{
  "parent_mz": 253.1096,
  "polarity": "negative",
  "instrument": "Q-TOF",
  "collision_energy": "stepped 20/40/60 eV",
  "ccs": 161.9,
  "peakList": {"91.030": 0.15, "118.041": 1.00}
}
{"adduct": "[M-H]-", "candidate_formulas": "C14H14N4O (+0.5 ppm), C14H22S2 (+2.3 ppm), C11H15FN4O2 (-4.0 ppm), C13H18O5 (+5.7 ppm), C7H19N4O4P (+9.8 ppm); 16 CHNOPSFCl formulas within 10 ppm", "formula": "C14H14N4O", "precursor_ion": "C14H13N4O-", "groups": "nitrile; pyridine", "smiles": "Cc1cc(C)c(CNc2ccc(C#N)cn2)c(=O)[nH]1"}
